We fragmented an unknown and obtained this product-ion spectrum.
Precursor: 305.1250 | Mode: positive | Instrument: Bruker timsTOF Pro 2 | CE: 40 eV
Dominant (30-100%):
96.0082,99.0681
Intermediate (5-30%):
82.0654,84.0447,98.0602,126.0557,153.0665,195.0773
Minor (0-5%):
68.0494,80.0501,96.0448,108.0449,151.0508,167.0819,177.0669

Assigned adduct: [M+H]+. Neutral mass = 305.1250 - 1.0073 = 304.1177 Da.
Considering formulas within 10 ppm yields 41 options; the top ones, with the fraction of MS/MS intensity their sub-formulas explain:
C14H16N4O4 +1.9 ppm, 100%
C11H17FN4O5 -1.9 ppm, 99%
C12H21N2O5P -3.6 ppm, 99%
C13H19F2N2O2P +8.2 ppm, 100%
Candidate C14H16N4O4 preferred (+1.9 ppm, RDBE 9); candidates such as C13H19F2N2O2P achieve the same coverage only with more heteroatom kinds.
So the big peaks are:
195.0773 C9H11N2O3+, loss of C5H6N2O
126.0557 C6H8NO2+, loss of C8H9N3O2
98.0602 C5H8NO+, loss of C9H9N3O3
96.0082 C4H2NO2+, loss of C10H15N3O2
84.0447 C4H6NO+, loss of C10H11N3O3
Likely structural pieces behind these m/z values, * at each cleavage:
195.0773 *C1C(C)OCCN1C(=O)c1ccon1
126.0557 *C(=O)N1CCOC(C)C1*
98.0602 *C1C(C)OCCN1*
96.0082 *C(=O)c1ccon1
Spectrum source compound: CC1OCCN(C(=O)c2ccon2)C1c1nc(C2CC2)no1, C14H16N4O4.
